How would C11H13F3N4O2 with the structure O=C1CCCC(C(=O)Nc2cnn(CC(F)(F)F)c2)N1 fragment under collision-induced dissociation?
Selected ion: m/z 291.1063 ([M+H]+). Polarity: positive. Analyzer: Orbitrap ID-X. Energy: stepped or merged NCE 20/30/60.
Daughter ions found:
strong (30-100%): [55.018 98.060]
medium (5-30%): [70.065 166.059 291.106]
weak (0-5%): [55.054]
